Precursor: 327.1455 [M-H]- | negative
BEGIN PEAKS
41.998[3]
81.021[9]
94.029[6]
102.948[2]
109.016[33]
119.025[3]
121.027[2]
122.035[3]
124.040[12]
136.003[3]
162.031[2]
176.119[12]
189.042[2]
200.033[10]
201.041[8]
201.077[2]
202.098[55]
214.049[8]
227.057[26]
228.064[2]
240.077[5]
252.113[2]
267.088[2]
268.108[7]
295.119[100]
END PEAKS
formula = C17H20N4O3
fragments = 295.119 C16H15N4O2-, 227.057 C11H7N4O2-, 202.098 C11H12N3O-, 176.119 C10H14N3-, 124.040 C6H6NO2-
neutral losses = CH4O (methanol) to 295.119
smiles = COc1cc[nH]c(=O)c1C(=O)Nc1cc(C2CC3CCC2C3)[nH]n1
instrument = Orbitrap ID-X
collision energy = 60% (normalized)
